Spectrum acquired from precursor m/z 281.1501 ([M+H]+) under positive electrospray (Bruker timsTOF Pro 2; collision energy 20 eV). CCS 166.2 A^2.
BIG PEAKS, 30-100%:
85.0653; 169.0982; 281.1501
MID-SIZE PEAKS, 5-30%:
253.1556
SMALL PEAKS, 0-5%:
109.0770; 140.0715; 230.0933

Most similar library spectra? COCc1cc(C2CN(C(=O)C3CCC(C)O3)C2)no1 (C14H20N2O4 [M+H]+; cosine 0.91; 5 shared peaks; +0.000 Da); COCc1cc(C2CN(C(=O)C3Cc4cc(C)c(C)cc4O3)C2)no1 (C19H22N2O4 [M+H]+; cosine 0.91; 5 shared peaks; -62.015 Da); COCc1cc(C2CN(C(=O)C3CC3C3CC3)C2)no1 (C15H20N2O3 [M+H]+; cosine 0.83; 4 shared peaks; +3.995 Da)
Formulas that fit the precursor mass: C14H20N2O4 (+1.8 ppm), C7H17F5N6 (-2.4 ppm), C12H25FN2S2 (-5.3 ppm), C8H21N6O3P (+5.5 ppm); 18 CHNOPSFCl formulas within 10 ppm
Which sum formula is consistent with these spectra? C14H20N2O4
What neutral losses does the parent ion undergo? CO (carbon monoxide) to 253.1556
Output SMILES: COCc1cc(C2CN(C(=O)C3OCCC3C)C2)no1
